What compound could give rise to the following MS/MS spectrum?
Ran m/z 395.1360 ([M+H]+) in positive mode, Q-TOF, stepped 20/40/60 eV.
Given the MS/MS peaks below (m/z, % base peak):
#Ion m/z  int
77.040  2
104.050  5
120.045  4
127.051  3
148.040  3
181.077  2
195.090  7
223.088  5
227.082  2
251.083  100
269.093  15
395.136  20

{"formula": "C20H18N4O5", "smiles": "Cc1ccc(-c2nn(-c3ccccc3)cc2C(=O)OCC(=O)N2CCNC2=O)o1"}
